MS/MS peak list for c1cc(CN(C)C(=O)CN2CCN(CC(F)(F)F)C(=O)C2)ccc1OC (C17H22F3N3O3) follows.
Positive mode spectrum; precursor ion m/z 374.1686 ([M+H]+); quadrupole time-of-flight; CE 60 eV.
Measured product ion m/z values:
77.0390	9	C6H5+
78.0465	6
91.0547	10	C7H7+
106.0420	3
121.0651	100	C8H9O+
167.0802	4	C6H10F3N2+
